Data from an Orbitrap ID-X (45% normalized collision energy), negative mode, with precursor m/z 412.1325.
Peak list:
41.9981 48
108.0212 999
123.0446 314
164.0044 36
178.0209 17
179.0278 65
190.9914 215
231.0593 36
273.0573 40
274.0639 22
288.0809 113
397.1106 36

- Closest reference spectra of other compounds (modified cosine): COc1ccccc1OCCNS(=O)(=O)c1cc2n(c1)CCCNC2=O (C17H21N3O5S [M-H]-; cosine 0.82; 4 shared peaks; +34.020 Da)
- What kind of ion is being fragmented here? [M-H]-
- Possible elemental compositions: C15H26Cl2FN5O3 (+0.2 ppm), C16H30Cl2N3O3P (-1.0 ppm), C21H26ClF2NOS (+1.5 ppm), C21H23N3O4S (-2.8 ppm); 83 CHNOPSFCl formulas within 5 ppm
- Deduce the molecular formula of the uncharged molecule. C21H23N3O4S
- Identify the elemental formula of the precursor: C21H22N3O4S-
- Can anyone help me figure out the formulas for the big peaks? 397.1106 C20H19N3O4S-; 288.0809 C14H14N3O2S-; 231.0593 C12H11N2OS-; 190.9914 C8H3N2O2S-; 179.0278 C8H7N2OS-; 164.0044 C7H4N2OS-; 123.0446 C7H7O2-; 41.9981 CNO-
- Is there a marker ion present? 41.9981 = cyanate
- What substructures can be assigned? methoxy; urea; benzene ring; piperidine; thiazole
- What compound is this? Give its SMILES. C1CC(Oc2ccc(OC)cc2)CCN1C(=O)Nc1nc2c(OC)cccc2s1
